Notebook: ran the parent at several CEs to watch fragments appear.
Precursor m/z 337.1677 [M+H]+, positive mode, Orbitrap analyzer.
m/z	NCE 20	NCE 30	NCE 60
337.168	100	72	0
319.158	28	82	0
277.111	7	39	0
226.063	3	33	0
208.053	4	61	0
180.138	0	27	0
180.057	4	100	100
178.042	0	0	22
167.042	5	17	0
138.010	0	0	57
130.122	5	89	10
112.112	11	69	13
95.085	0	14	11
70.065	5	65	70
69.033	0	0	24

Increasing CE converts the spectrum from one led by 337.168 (C18H26ClN2O2+) to one led by 180.057 (C10H11ClN+).
Question: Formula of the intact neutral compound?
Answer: C18H25ClN2O2
Question: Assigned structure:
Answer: CC(O)CC1CCCN1C(=O)C1CCN(c2ccccc2Cl)C1
